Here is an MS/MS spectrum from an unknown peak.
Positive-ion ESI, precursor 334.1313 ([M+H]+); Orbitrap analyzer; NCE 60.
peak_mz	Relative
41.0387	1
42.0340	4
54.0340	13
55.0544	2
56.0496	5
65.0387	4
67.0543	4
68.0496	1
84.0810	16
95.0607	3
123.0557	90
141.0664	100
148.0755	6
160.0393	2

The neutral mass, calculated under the [M+H]+ assumption, is 334.1313 - 1.0073 = 333.1240 Da.
Of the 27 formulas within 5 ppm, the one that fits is C17H20ClN3O2 (-1.1 ppm, RDBE 9).
Explaining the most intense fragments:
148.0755 C9H10NO+, loss of C8H11ClN2O
123.0557 C6H7N2O+, loss of C11H14ClNO
95.0607 C5H7N2+, loss of C12H14ClNO2
84.0810 C5H10N+, loss of C12H11ClN2O2; tetrahydropyridinium (piperidine type)
67.0543 C5H7+, loss of C12H14ClN3O2
65.0387 C5H5+, loss of C12H16ClN3O2
56.0496 C3H6N+, loss of C14H15ClN2O2
54.0340 C3H4N+, loss of C14H17ClN2O2
42.0340 C2H4N+, loss of C15H17ClN2O2
Fragmentation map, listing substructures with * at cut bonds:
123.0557 *C(=O)c1n[nH]c(C)c1C
95.0607 *c1n[nH]c(C)c1C
84.0810 *C1CCN(*)CC1
Conclusion: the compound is Cc1[nH]nc(C(=O)N2CCC(Oc3ccccc3Cl)CC2)c1C, formula C17H20ClN3O2.
